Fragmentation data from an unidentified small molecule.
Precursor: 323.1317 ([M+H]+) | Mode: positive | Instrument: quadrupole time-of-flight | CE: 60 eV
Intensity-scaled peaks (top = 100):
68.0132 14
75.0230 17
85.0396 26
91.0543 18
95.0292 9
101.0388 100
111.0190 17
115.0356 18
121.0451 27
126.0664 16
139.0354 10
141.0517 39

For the [M+H]+ case the neutral comes to 323.1317 - 1.0073 = 322.1244 Da.
52 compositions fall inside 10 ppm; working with C15H16F2N4O2 (+0.9 ppm; RDBE 9).
Diagnostic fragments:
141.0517 C8H7F2+, loss of C7H10N4O2
121.0451 C8H6F+, loss of C7H11FN4O2
115.0356 C6H5F2+, loss of C9H12N4O2
101.0388 C8H5+, loss of C7H12F2N4O2
91.0543 C7H7+, loss of C8H10F2N4O2; benzyl/tropylium
Assign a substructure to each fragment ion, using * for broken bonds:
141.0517 *C(C)c1ccc(F)c(F)c1
115.0356 *c1ccc(F)c(F)c1
These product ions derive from COc1cc(NC(=O)N(C)C(C)c2ccc(F)c(F)c2)ncn1, molecular formula C15H16F2N4O2.
